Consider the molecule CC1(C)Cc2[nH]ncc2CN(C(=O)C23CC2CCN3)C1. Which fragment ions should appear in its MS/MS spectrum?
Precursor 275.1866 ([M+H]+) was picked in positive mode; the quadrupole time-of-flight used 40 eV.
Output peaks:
+++ (above 30% of base peak) at m/z 149.108 [C9H13N2+] / 82.066 [C5H8N+] / 164.119 [C9H14N3+] / 95.061 [C5H7N2+] / 84.081 [C5H10N+].
++ (5-30%) at m/z 139.088 [C7H11N2O+] / 147.092 [C9H11N2+] / 137.108 [C8H13N2+].
